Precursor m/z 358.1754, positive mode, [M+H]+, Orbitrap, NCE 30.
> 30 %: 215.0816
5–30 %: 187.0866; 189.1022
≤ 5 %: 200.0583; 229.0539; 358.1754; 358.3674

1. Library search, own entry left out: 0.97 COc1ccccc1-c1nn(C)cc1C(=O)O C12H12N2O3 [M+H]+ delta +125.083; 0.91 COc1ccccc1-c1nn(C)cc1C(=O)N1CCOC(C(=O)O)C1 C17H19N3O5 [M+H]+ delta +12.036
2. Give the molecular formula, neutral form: C19H23N3O4
3. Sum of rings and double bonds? 10
4. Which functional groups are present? carboxylic acid; amide; methoxy; benzene ring; pyrazole
5. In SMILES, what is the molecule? COc1ccccc1-c1nn(C)cc1C(=O)NC1CCC(C(=O)O)CC1
